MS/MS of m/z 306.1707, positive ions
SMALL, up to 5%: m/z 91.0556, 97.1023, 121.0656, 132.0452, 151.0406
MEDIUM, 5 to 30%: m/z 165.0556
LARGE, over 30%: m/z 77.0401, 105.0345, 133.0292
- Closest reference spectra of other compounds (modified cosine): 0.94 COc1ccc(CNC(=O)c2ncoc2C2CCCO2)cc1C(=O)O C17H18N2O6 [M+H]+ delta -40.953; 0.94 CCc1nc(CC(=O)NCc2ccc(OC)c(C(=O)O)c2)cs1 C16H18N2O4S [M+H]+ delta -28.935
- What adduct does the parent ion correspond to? [M+H]+
- What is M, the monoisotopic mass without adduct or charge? 305.1627
- Which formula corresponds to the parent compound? C17H23NO4
- Fragmentation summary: 165.0556 C9H9O3+, 133.0292 C8H5O2+, 105.0345 C7H5O+, 77.0401 C6H5+
- Which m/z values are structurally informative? 105.0345 = benzoyl; 77.0401 = phenyl
- Any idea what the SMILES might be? COc1ccc(CNC(=O)C2CCCC(C)C2)cc1C(=O)O
- Which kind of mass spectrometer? Bruker timsTOF Pro 2
- Collision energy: 60 eV
- CCS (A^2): 179.2
